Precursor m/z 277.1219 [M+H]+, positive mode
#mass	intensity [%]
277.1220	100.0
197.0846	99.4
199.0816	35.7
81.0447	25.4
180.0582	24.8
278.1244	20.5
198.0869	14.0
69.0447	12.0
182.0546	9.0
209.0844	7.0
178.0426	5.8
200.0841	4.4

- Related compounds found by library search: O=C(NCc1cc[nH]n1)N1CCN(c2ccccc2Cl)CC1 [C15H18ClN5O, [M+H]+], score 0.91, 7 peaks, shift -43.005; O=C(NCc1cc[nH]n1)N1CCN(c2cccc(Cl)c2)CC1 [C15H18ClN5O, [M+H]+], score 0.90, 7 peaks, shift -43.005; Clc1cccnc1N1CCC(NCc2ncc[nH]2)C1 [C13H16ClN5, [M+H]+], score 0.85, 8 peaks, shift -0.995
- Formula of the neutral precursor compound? C14H17ClN4
- Give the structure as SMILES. Clc1cccc(N2CCC(NCc3ncc[nH]3)C2)c1
- Record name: 1-(3-chlorophenyl)-N-[(1H-imidazol-2-yl)methyl]pyrrolidin-3-amine
- Instrument: Bruker timsTOF Pro 2
- Which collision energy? 20 eV
- CCS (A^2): 161.5
